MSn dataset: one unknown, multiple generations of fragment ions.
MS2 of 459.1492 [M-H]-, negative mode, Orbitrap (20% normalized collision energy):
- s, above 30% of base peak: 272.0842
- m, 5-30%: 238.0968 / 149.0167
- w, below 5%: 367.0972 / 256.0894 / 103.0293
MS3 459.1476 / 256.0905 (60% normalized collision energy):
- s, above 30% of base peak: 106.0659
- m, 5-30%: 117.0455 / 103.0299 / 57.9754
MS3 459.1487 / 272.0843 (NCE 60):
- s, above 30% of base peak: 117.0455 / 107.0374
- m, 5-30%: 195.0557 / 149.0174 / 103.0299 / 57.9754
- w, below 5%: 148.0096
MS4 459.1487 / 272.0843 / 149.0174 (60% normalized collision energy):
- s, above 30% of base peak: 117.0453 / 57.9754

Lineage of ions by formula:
C25H23N4O3S-, minus C11H9NO3 gives C14H14N3S-
FORMULA	C25H24N4O3S
SMILES	COc1ccc(N2C(=O)C(CC(=O)Nc3cccc(C)c3)N(Cc3ccncc3)C2=S)cc1
NAME	2-[1-(4-methoxyphenyl)-5-oxo-3-(4-pyridinylmethyl)-2-thioxo-4-imidazolidinyl]-N-(3-methylphenyl)acetamide
